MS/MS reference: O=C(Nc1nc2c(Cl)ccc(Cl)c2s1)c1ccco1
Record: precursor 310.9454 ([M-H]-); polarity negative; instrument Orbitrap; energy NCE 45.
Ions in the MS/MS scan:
# s [>30%]
57.9751 216.9388 310.9445
# m [5-30%]
41.9980 67.0183 201.9281 215.9311 217.9229
